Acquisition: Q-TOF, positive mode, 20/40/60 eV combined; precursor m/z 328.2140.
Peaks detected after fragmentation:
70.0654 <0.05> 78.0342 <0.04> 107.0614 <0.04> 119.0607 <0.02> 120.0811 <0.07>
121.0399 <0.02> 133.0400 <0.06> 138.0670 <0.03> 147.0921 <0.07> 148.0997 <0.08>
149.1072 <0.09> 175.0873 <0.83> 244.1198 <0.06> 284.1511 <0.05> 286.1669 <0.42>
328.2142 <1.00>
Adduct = [M+H]+
Formula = C18H25N5O
Smiles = Cc1nn(C(C)C)c(C)c1NC(=O)c1ccc(N2CCCC2)nc1
